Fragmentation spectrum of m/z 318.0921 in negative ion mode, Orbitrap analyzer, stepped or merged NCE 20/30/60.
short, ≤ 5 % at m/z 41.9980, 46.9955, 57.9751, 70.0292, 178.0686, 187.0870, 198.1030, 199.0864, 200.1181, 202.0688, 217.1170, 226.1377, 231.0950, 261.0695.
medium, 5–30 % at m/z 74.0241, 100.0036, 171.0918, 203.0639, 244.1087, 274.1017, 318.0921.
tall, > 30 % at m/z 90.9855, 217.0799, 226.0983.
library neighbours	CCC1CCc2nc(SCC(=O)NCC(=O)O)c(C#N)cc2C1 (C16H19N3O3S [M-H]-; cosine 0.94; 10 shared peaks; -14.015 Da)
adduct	[M-H]-
neutral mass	319.0991
candidate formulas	C15H17N3O3S (+1.0 ppm), C11H20ClF2NO5 (-1.3 ppm), C13H19F2N3S2 (+1.7 ppm), C11H16F2N5O2P (-5.0 ppm); 32 CHNOPSFCl formulas within 5 ppm
formula	C15H17N3O3S
precursor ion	C15H16N3O3S-
fragments	274.1017 C14H16N3OS-, 217.0799 C12H13N2S-, 203.0639 C11H11N2S-, 100.0036 C3H2NO3-, 74.0241 C2H4NO2-
smiles	C(NC(=O)CSc1nc2c(cc1C#N)CCCCC2)C(=O)O
